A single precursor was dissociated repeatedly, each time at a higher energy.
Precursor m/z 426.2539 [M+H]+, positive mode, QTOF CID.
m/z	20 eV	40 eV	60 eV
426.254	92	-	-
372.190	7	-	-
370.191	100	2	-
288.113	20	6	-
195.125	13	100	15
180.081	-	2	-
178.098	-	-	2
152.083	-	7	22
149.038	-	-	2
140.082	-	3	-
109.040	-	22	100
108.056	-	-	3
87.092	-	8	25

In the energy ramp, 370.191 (C16H28N5O3S+) starts as the base peak and 109.040 (C5H5N2O+) ends as it.
{"fragments": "370.191 C16H28N5O3S+, 195.125 C9H15N4O+, 152.083 C7H10N3O+, 109.040 C5H5N2O+, 87.092 C4H11N2+", "formula": "C20H35N5O3S", "smiles": "Cc1cc(C(=O)N2CCN(S(=O)(=O)N(C)C3CCCCC3)CC2)nn1C(C)(C)C"}
